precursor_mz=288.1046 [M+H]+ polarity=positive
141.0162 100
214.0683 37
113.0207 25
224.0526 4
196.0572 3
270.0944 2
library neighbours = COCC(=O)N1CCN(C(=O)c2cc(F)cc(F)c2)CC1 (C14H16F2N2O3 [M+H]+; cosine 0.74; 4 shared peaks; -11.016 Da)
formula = C13H15F2NO4
precursor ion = C13H16F2NO4+
fragments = 224.0526 C11H8F2NO2+; 214.0683 C10H10F2NO2+; 141.0162 C7H3F2O+; 113.0207 C6H3F2+
smiles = CCOC(=O)C(C)(O)CNC(=O)c1ccc(F)cc1F
instrument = Bruker timsTOF Pro 2
collision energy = stepped 20/40/60 eV
ccs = 158.5
